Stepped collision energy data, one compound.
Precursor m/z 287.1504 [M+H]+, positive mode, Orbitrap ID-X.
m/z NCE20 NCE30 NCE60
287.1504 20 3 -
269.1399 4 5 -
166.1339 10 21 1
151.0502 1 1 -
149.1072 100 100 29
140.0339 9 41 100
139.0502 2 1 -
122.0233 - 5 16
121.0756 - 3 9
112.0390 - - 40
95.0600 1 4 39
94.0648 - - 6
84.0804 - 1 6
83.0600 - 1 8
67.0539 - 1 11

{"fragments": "166.1339 C9H16N3+; 149.1072 C9H13N2+; 122.0233 C6H4NO2+; 95.0600 C5H7N2+; 67.0539 C5H7+", "formula": "C15H18N4O2", "smiles": "Cn1nccc1C1CCCCN1C(=O)c1ccc[nH]c1=O"}
